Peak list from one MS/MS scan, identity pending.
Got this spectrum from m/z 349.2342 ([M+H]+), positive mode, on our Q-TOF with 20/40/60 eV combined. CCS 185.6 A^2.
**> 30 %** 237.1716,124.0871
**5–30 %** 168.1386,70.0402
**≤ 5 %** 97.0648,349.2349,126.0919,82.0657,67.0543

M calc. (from [M+H]+): 349.2342 - 1.0073 = 348.2269 Da
20 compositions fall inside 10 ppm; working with C17H28N6O2 (-1.3 ppm; RDBE 7).
Observed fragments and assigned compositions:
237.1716 C12H21N4O+, loss of C5H8N2O
168.1386 C10H18NO+, loss of C7H11N5O
124.0871 C6H10N3+, loss of C11H19N3O2
97.0648 C6H9O+, loss of C11H20N6O
70.0402 C2H4N3+, loss of C15H25N3O2
Observed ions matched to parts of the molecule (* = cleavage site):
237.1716 *C(NC(C)CCn1cncn1)C1CCOCC1
168.1386 *CCC(C)NC(*)C1CCOCC1
124.0871 *C(C)CCn1cncn1
97.0648 *C(*)C1CCOCC1
These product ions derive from n1c(C(C)C)noc1C(NC(C)CCn1cncn1)C1CCOCC1, molecular formula C17H28N6O2.
